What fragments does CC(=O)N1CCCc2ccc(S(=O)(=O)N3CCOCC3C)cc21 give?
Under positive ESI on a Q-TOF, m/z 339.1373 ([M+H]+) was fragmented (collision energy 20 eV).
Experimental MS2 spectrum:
[84.082, 2]
[100.076, 18]
[146.061, 3]
[174.092, 57]
[222.059, 3]
[238.054, 23]
[256.065, 2]
[281.096, 22]
[339.138, 100]
CCS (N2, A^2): 171.9
